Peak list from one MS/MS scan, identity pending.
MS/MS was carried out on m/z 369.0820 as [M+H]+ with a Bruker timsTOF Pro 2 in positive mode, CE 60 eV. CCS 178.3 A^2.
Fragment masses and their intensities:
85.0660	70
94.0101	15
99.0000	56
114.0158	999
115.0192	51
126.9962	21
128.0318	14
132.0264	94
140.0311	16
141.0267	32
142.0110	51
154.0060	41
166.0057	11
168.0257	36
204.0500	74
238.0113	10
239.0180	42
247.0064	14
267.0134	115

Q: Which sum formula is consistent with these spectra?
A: C17H15ClF2N2O3
Q: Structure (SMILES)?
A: N(C(=O)c1ncc(F)cc1F)c1cc(Cl)ccc1OCC1CCCO1
